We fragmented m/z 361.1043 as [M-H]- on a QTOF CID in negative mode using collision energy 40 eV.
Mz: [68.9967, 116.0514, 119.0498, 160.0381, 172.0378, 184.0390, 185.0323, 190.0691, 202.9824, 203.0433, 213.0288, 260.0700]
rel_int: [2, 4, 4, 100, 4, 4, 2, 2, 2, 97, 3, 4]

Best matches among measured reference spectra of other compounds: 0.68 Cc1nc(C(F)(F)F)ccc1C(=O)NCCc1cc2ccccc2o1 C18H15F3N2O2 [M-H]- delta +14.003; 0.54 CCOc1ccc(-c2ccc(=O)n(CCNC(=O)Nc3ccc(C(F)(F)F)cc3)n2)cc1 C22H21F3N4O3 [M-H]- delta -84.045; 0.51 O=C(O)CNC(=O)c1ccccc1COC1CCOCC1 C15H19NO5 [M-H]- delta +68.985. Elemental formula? C16H13F3N6O. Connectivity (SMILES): Cc1nc(C(F)(F)F)ccc1C(=O)NC(c1ccccc1)c1nnn[nH]1. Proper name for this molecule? 2-methyl-N-[phenyl(1H-1,2,3,4-tetrazol-5-yl)methyl]-6-(trifluoromethyl)pyridine-3-carboxamide.
